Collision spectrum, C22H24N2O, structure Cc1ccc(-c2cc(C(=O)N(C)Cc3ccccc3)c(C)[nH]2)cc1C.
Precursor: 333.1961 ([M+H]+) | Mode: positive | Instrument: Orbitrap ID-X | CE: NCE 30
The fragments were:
Peak m/z:
91.054 185.120 212.107 276.175 333.196
rel. int.:
1.00 0.18 0.26 0.06 0.02
